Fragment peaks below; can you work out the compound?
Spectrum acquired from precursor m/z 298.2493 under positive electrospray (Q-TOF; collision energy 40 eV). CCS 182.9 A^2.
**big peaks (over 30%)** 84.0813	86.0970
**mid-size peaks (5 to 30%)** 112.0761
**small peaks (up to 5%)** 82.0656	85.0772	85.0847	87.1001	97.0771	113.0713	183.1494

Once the [M+H]+ adduct is accounted for, M = 298.2493 - 1.0073 = 297.2420 Da.
Entry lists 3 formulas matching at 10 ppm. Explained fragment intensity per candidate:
C16H31N3O2 +1.3 ppm, 96%
C9H28FN9O +6.5 ppm, 24%
C14H30F3N3 +9.6 ppm, 21%
best_formula=C16H31N3O2 ppm_error=+1.3 rdbe=3
Explained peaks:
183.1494 C10H19N2O+, loss of C6H13NO
112.0761 C6H10NO+, loss of C10H22N2O
86.0970 C5H12N+, loss of C11H20N2O2
85.0772 C4H9N2+, loss of C12H23NO2
84.0813 C5H10N+, loss of C11H22N2O2
Fragments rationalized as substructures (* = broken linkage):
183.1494 *N1CCN(CC(O)C(C)(C)C)CC1
112.0761 *C(=O)CN(C)C1CC1
86.0970 *CN(C)C1CC1
85.0772 *N1CCN(*)CC1
It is 2-[cyclopropyl(methyl)amino]-1-[4-(2-hydroxy-3,3-dimethylbutyl)piperazin-1-yl]ethan-1-one, C16H31N3O2; SMILES string CN(CC(=O)N1CCN(CC(O)C(C)(C)C)CC1)C1CC1.
